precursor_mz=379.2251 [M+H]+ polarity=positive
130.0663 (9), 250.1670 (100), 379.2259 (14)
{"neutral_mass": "378.2168", "candidate_formulas": "C15H31ClF4N4 (+1.3 ppm), C18H35O6P (+1.8 ppm), C21H26N6O (+2.7 ppm), C15H31FN6O2S (-9.3 ppm); 45 CHNOPSFCl formulas within 10 ppm", "formula": "C21H26N6O", "precursor_ion": "C21H27N6O+", "groups": "amide; secondary amine; benzene ring; indole; pyrrolidine; pyrimidine", "smiles": "O=C(NC)c1nc(C)c(C)c(N2CCC(NCc3ccc4[nH]ccc4c3)C2)n1", "name": "4-[(3R)-3-{[(1H-indol-5-yl)methyl]amino}pyrrolidin-1-yl]-N,5,6-trimethylpyrimidine-2-carboxamide", "instrument": "Bruker timsTOF Pro 2", "collision_energy": "20 eV", "ccs": "196.6"}
